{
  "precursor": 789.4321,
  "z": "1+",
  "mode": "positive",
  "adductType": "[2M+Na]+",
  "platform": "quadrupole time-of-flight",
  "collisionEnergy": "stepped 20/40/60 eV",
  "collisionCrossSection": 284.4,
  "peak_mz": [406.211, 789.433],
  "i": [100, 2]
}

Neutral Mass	383.2209
Formula	C22H29N3O3
